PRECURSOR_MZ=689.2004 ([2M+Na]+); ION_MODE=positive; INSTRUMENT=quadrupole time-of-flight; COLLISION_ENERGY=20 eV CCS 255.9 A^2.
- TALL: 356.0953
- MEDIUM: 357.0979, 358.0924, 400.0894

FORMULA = C15H16FN5OS
PRECURSOR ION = C30H32F2N10NaO2S2+
